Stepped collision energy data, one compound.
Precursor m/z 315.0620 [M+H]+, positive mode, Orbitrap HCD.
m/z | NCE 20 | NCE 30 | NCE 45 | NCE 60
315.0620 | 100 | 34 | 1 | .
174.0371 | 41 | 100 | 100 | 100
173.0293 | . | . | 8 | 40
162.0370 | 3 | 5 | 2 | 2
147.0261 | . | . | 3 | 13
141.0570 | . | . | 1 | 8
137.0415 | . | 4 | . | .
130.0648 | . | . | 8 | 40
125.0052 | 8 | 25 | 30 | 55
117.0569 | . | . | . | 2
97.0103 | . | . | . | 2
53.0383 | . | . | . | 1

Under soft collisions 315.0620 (C16H15N2OS2+) leads; under hard collisions 174.0371 (C10H8NS+) leads.
Label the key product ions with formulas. 174.0371 C10H8NS+, 173.0293 C10H7NS+, 125.0052 C6H5OS+
Formula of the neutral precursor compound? C16H14N2OS2
Annotation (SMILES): Cc1csc(C(=O)NCc2cccnc2-c2cccs2)c1
